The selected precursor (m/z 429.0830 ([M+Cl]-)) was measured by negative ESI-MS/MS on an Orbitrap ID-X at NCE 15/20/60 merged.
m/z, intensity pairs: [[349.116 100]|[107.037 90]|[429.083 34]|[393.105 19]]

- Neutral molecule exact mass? 394.1140
- Anyone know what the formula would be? C19H17F3N2O4
- Which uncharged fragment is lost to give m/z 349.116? CHClO2
- Hydrogen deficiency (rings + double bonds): 11
- Key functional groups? amide, methoxy, carbamate, benzene ring, trifluoromethyl
- Molecular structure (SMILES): COc1ccc(N2CC(CNC(=O)c3cccc(C(F)(F)F)c3)OC2=O)cc1
